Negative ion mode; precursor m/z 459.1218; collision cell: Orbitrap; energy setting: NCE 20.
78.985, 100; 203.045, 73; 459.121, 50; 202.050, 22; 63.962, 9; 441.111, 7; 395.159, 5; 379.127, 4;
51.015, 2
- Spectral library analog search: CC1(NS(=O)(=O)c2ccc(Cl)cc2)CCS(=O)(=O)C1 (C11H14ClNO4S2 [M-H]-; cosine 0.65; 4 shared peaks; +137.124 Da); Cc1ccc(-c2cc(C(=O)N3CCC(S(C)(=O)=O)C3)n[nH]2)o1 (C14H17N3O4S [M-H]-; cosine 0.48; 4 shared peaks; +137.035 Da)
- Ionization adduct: [M-H]-
- State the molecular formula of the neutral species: C22H24N2O7S
- Which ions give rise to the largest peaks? 441.111 C22H21N2O6S-, 379.127 C21H19N2O5-, 203.045 C10H7N2O3-, 202.050 C11H8NO3-, 78.985 CH3O2S-, 63.962 O2S-
- In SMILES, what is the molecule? CCOc1cc(C(CS(C)(=O)=O)N2C(=O)c3cccc(NC(C)=O)c3C2=O)ccc1OC
- What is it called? Apremilast
